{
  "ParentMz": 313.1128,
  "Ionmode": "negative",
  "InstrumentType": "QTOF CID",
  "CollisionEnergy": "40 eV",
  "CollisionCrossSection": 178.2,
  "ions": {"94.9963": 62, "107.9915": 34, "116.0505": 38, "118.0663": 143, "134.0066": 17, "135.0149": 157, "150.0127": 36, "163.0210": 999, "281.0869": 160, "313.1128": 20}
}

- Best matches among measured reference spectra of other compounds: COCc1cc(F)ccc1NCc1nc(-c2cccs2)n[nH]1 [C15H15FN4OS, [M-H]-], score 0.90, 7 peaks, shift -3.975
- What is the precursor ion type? [M-H]-
- Predicted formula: C16H18N4OS
- Which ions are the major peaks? 281.0869 C15H13N4S-, 118.0663 C8H8N-, 116.0505 C8H6N-
- Please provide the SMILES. COCCc1ccccc1NCc1nc(-c2cccs2)n[nH]1
